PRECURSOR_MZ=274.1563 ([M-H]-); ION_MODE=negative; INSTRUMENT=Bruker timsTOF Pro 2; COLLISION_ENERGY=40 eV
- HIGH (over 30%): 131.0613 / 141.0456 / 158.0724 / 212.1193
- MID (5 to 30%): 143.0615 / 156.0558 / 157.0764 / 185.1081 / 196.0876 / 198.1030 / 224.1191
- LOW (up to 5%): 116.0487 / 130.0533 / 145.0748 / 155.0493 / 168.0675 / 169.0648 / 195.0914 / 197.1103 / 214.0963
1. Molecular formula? C15H21N3O2
2. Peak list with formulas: 212.1193 C13H14N3-, 185.1081 C12H13N2-, 158.0724 C9H8N3-, 141.0456 C9H5N2-, 131.0613 C8H7N2-
3. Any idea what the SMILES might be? c12ncnc(NC(C)(CCO)COC)c1cccc2C
